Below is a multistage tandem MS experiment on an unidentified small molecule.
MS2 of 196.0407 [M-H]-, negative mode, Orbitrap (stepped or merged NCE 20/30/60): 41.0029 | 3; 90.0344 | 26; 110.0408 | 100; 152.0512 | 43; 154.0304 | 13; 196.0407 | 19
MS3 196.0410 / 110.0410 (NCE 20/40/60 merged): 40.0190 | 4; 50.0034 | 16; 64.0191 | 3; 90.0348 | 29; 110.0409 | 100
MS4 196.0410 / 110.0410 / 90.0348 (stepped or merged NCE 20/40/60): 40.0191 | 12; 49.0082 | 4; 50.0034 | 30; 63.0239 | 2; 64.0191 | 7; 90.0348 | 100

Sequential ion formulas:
C9H7FNO3-, minus C3H2O3 gives C6H5FN-, minus FH gives C6H4N-
Q: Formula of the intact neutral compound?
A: C9H8FNO3
Q: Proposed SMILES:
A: CC(=O)Nc1cc(F)ccc1C(=O)O
Q: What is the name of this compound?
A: 2-Acetamido-4-fluorobenzoic acid
